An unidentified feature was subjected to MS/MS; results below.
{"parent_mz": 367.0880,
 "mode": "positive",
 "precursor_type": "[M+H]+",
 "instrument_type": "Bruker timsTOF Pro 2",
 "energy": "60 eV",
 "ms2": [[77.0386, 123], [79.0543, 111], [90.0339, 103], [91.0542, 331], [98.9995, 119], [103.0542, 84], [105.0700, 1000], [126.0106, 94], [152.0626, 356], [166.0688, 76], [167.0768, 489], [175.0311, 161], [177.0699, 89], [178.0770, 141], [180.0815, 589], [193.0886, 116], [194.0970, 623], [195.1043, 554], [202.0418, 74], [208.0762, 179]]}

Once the [M+H]+ adduct is accounted for, M = 367.0880 - 1.0073 = 366.0807 Da.
Mass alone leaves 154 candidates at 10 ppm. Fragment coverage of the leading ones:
C17H19ClN2O3S +0.6 ppm, 100%
C16H11FN8S -1.1 ppm, 100%
C10H10F4N8O3 -1.3 ppm, 100%
C18H14F4N2S -1.8 ppm, 100%
C20H12F2N2O3 -2.4 ppm, 100%
Peak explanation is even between C17H19ClN2O3S and C16H11FN8S. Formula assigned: C17H19ClN2O3S (+0.6 ppm, RDBE 9).
The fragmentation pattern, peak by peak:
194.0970 C14H12N+, loss of C3H8ClNO3S
126.0106 C6H5ClN+, loss of C11H15NO3S
105.0700 C8H9+, loss of C9H11ClN2O3S
91.0542 C7H7+, loss of C10H13ClN2O3S; benzyl/tropylium
90.0339 C6H4N+, loss of C11H16ClNO3S
79.0543 C6H7+, loss of C11H13ClN2O3S
77.0386 C6H5+, loss of C11H15ClN2O3S; phenyl
So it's c1(NC(=O)CCc2ccccc2)ccc(Cl)c(S(=O)(=O)N(C)C)c1, which fits C17H19ClN2O3S.
